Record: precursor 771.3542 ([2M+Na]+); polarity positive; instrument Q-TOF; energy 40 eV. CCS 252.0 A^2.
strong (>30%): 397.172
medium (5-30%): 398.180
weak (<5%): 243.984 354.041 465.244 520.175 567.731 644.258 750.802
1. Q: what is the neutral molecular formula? C18H25F3N2O3
